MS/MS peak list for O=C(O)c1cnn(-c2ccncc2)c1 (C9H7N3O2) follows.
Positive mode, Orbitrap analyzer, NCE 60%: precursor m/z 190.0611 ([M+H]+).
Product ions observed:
strong [> 30 %]:
145.0392 95.0600 79.0413 [C5H5N+]
medium [5–30 %]:
144.0552 [C8H6N3+] 119.0600 117.0569 111.0311 94.0522 92.0491 78.0334 [C5H4N+] 65.0382 52.0179 [C3H2N+]
